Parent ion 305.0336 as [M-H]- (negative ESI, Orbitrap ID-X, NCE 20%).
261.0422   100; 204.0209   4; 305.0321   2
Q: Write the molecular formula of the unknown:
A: C14H11ClN2O4
Q: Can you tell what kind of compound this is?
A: Carboxylic acids and derivatives / Amino acids, peptides, and analogues
Q: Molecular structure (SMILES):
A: c1c(Cl)cccc1-c1cnc(C(=O)NCC(=O)O)c(O)c1
Q: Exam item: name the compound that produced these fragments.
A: Vadadustat
